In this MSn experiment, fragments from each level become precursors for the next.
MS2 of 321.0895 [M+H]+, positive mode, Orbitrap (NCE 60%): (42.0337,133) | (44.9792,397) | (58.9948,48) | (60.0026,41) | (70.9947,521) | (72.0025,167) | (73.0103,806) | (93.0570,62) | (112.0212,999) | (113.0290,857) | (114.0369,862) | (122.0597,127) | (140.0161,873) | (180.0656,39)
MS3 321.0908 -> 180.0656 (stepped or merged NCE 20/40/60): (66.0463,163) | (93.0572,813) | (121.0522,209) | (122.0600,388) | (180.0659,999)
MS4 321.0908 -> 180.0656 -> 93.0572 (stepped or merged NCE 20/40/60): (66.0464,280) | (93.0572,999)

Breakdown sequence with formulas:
C15H17N2O4S+ -(C6H7NOS)-> C9H10NO3+ -(C3H3O3)-> C6H7N+
{"formula": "C15H16N2O4S", "smiles": "Cc1nc(C)c(C(=O)Nc2ccc(OCC(=O)O)cc2C)s1"}
